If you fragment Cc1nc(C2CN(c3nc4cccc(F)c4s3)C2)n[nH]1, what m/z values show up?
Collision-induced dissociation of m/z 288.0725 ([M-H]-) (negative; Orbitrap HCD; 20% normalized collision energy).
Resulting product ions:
108.0562[235] / 135.0670[57] / 167.0077[399] / 193.0233[31] / 288.0718[1000]
